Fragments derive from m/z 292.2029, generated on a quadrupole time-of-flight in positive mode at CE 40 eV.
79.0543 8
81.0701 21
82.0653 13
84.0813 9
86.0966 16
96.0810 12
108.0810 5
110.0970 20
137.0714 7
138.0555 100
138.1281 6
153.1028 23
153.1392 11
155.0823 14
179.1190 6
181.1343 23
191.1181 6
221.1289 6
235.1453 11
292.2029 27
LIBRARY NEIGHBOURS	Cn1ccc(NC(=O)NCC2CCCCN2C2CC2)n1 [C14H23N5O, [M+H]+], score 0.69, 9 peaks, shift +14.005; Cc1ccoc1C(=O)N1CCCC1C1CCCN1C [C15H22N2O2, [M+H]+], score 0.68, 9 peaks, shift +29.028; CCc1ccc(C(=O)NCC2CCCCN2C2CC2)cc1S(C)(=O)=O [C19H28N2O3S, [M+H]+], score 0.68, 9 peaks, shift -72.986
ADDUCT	[M+H]+
NEUTRAL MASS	291.1947
FORMULA	C16H25N3O2
GROUPS	amide, tertiary amine, pyrrolidine
SMILES	CCN1CCC2CCC(C1)N2C(=O)c1cc(C(C)C)on1
